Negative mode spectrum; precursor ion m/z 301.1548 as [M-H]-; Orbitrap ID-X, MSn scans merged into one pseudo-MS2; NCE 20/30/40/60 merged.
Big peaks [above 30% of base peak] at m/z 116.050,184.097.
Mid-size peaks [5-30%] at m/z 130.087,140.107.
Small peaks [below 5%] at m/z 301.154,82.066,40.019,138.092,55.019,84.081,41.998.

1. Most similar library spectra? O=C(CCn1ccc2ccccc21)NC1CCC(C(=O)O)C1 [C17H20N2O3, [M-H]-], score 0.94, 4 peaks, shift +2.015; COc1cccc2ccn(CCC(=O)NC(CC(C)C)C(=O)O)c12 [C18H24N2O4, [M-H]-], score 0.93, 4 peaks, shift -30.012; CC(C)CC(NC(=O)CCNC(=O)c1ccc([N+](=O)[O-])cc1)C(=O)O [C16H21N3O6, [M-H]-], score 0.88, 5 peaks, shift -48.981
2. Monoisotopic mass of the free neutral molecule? 302.1630
3. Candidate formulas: C12H23ClN6O (-0.4 ppm), C10H19FN8O2 (+1.9 ppm), C17H25ClF2 (+2.6 ppm), C17H22N2O3 (-3.2 ppm), C8H24FN6O3P (-3.6 ppm); 12 CHNOPSFCl formulas within 5 ppm
4. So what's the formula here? C17H22N2O3
5. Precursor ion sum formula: C17H21N2O3-
6. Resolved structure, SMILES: CC(C)CC(NC(=O)CCn1ccc2ccccc21)C(=O)O
